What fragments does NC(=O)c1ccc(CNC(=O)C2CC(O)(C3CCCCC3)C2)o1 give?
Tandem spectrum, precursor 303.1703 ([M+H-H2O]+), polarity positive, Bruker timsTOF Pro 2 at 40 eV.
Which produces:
```
67.0547	74 (C5H7+)
77.0388	47 (C6H5+)
79.0183	252 (C5H3O+)
79.0543	76 (C6H7+)
81.0338	157 (C5H5O+)
91.0547	126 (C7H7+)
93.0701	153 (C7H9+)
96.0448	326 (C5H6NO+)
105.0701	50 (C8H9+)
107.0859	91 (C8H11+)
109.0289	286 (C6H5O2+)
112.0401	55 (C5H6NO2+)
121.0402	115 (C6H5N2O+)
122.0240	161 (C6H4NO2+)
124.0398	999 (C6H6NO2+)
133.1020	149 (C10H13+)
135.1174	327 (C10H15+)
161.0966	89 (C11H13O+)
165.0665	45 (C8H9N2O2+)
```
CCS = 168.3
